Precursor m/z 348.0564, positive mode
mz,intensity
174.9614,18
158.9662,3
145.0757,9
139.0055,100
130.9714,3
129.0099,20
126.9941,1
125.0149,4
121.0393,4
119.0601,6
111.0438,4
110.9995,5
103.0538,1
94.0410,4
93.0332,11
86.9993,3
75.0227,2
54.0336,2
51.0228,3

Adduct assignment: [M+H]+. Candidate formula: C16H14ClN3O2S. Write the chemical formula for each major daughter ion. 174.9614 C6H4ClO2S+, 145.0757 C9H9N2+, 125.0149 C7H6Cl+, 119.0601 C7H7N2+, 110.9995 C6H4Cl+. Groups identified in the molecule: sulfonamide; benzene ring; imidazole; aryl chloride. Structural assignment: O=S(=O)(c1ccccc1Cl)N1CC(n2cnc3ccccc32)C1. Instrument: Orbitrap ID-X. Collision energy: NCE 60%.
